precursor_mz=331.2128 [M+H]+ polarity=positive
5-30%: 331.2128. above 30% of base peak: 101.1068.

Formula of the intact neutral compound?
C18H26N4O2
Proposed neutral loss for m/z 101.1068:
C13H14N2O2
Molecular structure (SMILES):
CN1CCN(C(=O)NCC2CC(=O)N(Cc3ccccc3)C2)CC1
Instrument:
Orbitrap ID-X
Energy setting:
20% (normalized)
